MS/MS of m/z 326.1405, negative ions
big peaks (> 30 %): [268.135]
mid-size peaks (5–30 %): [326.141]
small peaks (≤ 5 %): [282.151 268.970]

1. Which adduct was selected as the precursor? [M-H]-
2. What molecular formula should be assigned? C19H21NO4
3. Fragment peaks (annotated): 268.135 C17H18NO2-
4. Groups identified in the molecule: carboxylic acid; amide; benzene ring
5. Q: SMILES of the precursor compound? Cc1cc(C)cc(CC(=O)N(C)c2ccc(OCC(=O)O)cc2)c1
6. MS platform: Bruker timsTOF Pro 2
7. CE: 20 eV
8. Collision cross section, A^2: 180.7
